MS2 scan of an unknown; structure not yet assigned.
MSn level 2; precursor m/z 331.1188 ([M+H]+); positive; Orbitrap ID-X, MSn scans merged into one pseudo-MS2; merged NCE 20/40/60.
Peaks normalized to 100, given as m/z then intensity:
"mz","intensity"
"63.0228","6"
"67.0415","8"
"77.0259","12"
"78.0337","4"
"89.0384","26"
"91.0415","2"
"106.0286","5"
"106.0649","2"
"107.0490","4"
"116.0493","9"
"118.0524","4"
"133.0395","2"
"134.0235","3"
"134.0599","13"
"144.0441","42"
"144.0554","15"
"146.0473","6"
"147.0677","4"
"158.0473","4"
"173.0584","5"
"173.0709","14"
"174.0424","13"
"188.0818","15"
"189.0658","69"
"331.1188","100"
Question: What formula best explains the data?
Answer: C19H14N4O2
Question: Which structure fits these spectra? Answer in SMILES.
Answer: CCc1nc2cc(-c3noc(-c4cccc5[nH]ccc45)n3)ccc2o1
Question: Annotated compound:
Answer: 2-ethyl-5-[5-(1H-indol-4-yl)-1,2,4-oxadiazol-3-yl]-1,3-benzoxazole
